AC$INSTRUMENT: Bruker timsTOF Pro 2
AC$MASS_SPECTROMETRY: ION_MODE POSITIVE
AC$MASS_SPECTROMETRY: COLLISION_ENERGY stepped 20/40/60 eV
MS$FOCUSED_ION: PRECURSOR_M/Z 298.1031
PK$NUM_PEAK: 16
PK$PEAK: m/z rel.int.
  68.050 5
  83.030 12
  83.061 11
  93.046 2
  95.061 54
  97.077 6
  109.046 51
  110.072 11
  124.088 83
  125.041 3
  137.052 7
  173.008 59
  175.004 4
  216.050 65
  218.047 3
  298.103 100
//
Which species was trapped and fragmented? [M+H]+
What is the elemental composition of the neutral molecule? C13H16FN3O2S
Putative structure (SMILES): Cc1ccc(F)c(S(=O)(=O)N(C)Cc2cnn(C)c2)c1
